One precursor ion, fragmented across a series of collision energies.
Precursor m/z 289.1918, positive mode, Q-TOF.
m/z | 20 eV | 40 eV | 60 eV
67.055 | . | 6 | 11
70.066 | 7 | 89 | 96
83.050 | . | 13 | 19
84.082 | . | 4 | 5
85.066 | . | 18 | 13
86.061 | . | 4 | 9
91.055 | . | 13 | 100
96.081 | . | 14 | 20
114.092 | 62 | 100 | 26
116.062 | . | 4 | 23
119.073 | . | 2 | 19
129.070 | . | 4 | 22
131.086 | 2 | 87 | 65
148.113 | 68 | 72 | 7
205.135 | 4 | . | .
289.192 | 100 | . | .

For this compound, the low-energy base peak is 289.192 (C17H25N2O2+) and the high-energy base peak is 91.055 (C7H7+).
Adduct: [M+H]+
Formula: C17H24N2O2
Smiles: CC1c2ccccc2CCN1C(=O)CNCC1CCCO1
